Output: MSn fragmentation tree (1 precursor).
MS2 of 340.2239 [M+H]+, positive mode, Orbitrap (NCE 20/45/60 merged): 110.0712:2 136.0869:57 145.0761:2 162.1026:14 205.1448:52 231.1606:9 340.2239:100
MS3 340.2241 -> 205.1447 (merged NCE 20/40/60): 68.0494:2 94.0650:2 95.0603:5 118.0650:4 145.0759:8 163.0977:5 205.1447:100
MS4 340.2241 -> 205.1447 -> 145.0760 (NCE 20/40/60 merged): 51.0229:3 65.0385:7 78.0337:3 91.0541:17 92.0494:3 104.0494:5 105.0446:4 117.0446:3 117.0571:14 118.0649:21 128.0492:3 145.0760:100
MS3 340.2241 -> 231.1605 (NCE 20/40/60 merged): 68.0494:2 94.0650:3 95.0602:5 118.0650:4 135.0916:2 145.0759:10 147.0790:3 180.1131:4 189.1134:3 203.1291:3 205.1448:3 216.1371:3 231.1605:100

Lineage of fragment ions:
C18H26N7+ -(C7H9N3)-> C11H17N4+ -(C2H8N2)-> C9H9N2+
C18H26N7+ -(C5H7N3)-> C13H19N4+
{"formula": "C18H25N7", "smiles": "Cc1ccc(N2CCN(c3nc(C)cc(N4CCCC4)n3)CC2)nn1"}
